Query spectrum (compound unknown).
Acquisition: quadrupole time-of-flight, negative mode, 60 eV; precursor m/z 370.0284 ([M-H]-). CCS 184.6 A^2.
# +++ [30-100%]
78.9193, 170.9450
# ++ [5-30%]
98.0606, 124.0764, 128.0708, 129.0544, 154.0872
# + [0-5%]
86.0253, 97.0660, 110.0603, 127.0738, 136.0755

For [M-H]- the neutral molecule weighs 370.0284 + 1.0073 = 371.0357.
Elemental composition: C15H18BrNO5, -3.1 ppm, RDBE 7.
Explained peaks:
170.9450 C6H4BrO-, loss of C9H13NO4
154.0872 C8H12NO2-, loss of C7H5BrO3
128.0708 C6H10NO2-, loss of C9H7BrO3
124.0764 C7H10NO-, loss of C8H7BrO4
98.0606 C5H8NO-, loss of C10H9BrO4
78.9193 Br-, loss of C15H17NO5; bromide
Fragmentation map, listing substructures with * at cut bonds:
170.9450 *Oc1ccc(Br)cc1
154.0872 *C(*)CNC(=O)C1CCOCC1
128.0708 *NC(=O)C1CCOCC1
Verdict: O=C(NCC(Oc1ccc(Br)cc1)C(=O)O)C1CCOCC1 (formula C15H18BrNO5).
